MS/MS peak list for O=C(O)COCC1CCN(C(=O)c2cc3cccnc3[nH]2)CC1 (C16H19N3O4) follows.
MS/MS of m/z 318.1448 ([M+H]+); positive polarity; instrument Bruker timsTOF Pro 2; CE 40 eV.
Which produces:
> 30 %: 145.0402 [C8H5N2O+]
5–30 %: 117.0455 [C7H5N2+], 174.1134 [C8H16NO3+]
≤ 5 %: 90.0349 [C6H4N+], 98.0974 [C6H12N+]
CCS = 170.7
